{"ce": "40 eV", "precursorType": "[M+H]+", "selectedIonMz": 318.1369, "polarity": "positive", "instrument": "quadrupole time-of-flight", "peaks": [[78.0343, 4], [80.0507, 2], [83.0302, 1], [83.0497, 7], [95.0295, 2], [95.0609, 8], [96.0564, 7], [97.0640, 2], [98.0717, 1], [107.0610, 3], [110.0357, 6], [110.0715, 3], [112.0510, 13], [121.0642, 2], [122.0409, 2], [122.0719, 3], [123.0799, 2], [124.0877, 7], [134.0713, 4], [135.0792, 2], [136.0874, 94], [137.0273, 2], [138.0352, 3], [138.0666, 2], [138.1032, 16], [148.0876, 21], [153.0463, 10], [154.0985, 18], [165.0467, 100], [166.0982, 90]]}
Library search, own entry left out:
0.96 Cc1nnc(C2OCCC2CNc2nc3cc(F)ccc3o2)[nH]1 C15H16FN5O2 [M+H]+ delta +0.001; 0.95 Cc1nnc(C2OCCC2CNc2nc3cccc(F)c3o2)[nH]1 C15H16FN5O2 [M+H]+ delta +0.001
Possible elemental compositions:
C9H24ClN5O3S (+2.5 ppm), C15H16FN5O2 (+2.6 ppm), C12H20ClF4N3 (+4.5 ppm), C18H23NS2 (+7.7 ppm); 42 CHNOPSFCl formulas within 10 ppm
Neutral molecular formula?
C15H16FN5O2
Deduce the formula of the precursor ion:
C15H17FN5O2+
Formula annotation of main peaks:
165.0467 C8H6FN2O+, 153.0463 C7H6FN2O+, 136.0874 C7H10N3+, 134.0713 C7H8N3+, 112.0510 C4H6N3O+, 83.0497 C5H7O+, 78.0343 C5H4N+
How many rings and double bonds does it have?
10
SMILES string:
n1nc(C2OCCC2CNc2nc3c(F)cccc3o2)[nH]c1C
Putative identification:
4-fluoro-N-{[(2S,3S)-2-(5-methyl-4H-1,2,4-triazol-3-yl)oxolan-3-yl]methyl}-1,3-benzoxazol-2-amine
